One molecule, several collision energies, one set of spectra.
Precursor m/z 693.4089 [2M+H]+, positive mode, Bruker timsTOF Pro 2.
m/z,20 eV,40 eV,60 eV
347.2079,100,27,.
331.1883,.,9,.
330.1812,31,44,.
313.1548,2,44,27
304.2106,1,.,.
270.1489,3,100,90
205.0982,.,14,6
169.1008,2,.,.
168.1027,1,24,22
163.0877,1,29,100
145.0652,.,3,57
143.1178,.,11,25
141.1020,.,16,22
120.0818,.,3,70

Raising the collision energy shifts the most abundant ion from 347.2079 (C18H27N4O3+) to 163.0877 (C9H11N2O+).
Product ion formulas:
347.2079 C18H27N4O3+, 330.1812 C18H24N3O3+, 313.1548 C18H21N2O3+, 270.1489 C17H20NO2+, 205.0982 C11H13N2O2+, 168.1027 C9H14NO2+, 163.0877 C9H11N2O+, 145.0652 C10H9O+
Identify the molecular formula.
C18H26N4O3
Structure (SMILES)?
Cc1cccc(C(CC(=O)N(CC(N)=O)C2CCCC2)NC(N)=O)c1
